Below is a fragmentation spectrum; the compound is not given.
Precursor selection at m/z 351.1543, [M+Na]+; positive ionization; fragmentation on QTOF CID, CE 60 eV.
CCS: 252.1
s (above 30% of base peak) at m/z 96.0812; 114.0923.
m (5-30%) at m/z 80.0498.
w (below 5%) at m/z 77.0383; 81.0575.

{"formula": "C16H20N6O2", "smiles": "Cc1cc(C)n2ncc(-c3noc(C4(C)CC(O)CN4C)n3)c2n1", "name": "5-(3-{5,7-dimethylpyrazolo[1,5-a]pyrimidin-3-yl}-1,2,4-oxadiazol-5-yl)-1,5-dimethylpyrrolidin-3-ol"}
